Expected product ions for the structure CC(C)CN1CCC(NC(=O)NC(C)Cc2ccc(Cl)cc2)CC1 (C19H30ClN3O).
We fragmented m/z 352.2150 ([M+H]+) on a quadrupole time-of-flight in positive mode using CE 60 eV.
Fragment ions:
| m/z | rel. int. | ion |
|---|---|---|
| 140.144 | 859 | C9H18N+ |
| 125.121 | 163 | C8H15N+ |
| 125.016 | 863 | C7H6Cl+ |
| 110.097 | 279 | C7H12N+ |
| 98.096 | 276 | C6H12N+ |
| 84.081 | 999 | C5H10N+ |
| 82.065 | 89 | C5H8N+ |
